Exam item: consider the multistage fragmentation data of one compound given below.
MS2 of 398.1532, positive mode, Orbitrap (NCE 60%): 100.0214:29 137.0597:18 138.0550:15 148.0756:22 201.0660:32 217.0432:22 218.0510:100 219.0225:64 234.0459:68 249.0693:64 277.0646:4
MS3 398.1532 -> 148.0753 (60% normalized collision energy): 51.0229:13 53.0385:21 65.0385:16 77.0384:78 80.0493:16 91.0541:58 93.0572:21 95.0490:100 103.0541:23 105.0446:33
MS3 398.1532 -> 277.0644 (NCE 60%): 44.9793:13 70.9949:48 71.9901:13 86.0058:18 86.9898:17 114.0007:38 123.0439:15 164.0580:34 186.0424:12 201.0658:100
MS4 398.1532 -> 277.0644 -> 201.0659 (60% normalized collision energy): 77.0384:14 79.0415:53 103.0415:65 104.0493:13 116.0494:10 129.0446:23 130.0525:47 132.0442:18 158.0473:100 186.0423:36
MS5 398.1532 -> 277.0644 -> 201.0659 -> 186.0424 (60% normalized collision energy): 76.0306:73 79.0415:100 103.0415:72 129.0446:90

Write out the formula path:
C21H24N3O3S+ -(C12H14N2O2S)-> C9H10NO+
C21H24N3O3S+ -(C8H11N)-> C13H13N2O3S+
Ionization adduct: [M+H]+. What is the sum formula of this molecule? C21H23N3O3S. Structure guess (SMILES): COc1ccc(OC)c(Nc2nc(CC(=O)Nc3cccc(C)c3C)cs2)c1.
